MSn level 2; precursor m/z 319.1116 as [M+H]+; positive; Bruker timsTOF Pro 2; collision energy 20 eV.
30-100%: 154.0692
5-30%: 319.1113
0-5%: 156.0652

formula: C16H18N2O3S
fragments: 154.0692 C8H12NS+
smiles: CC(C)c1nc(C(C)NC(=O)c2ccc(C(=O)O)cc2)cs1
